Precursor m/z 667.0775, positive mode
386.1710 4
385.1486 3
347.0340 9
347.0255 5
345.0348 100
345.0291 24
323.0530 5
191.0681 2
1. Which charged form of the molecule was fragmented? [2M+Na]+
2. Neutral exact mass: 322.0446
3. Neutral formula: C14H14N2O3S2
4. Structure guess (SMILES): O=C(O)c1ccc(C(=O)NC2(c3nccs3)CCCC2)s1
5. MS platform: Bruker timsTOF Pro 2
6. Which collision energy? 40 eV
7. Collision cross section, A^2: 248.7
